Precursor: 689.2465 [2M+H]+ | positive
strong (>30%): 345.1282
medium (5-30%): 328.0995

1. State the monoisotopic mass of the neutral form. 344.1195
2. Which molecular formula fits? C18H20N2O3S
3. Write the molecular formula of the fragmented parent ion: C36H41N4O6S2+
4. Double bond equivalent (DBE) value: 10
5. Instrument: Bruker timsTOF Pro 2
6. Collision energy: 20 eV
7. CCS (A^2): 245.9
